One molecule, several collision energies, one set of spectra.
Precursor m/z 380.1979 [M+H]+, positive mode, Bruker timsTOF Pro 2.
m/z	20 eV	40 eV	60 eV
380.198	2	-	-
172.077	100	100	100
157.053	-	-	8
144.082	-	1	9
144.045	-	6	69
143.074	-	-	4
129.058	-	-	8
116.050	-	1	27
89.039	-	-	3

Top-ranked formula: C22H25N3O3. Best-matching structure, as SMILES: CCn1cc(C(=O)N2CCC(NC(=O)c3ccoc3C)CC2)c2ccccc21.
